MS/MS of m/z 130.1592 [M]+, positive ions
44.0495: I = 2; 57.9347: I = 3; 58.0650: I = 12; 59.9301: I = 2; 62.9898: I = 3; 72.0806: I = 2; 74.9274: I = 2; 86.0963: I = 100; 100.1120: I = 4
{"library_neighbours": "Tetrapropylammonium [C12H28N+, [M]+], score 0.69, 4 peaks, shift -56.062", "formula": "C8H20N+", "fragments": "100.1120 C6H14N+; 86.0963 C5H12N+", "class": "Organic nitrogen compounds > Organonitrogen compounds > Quaternary ammonium salts", "np_class": "Fatty acids > Fatty acyls", "groups": "quaternary ammonium", "smiles": "CC[N+](CC)(CC)CC", "name": "Tetraethylammonium", "reported_from": "Allium sativum", "instrument": "Orbitrap ID-X", "collision_energy": "NCE 60%"}
